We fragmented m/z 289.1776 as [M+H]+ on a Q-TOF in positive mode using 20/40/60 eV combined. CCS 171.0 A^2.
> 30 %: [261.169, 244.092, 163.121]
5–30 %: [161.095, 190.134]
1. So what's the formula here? C14H20N6O
2. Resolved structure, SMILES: CCc1cc(N2CC(n3cc(CO)nn3)C2)nc(CC)n1
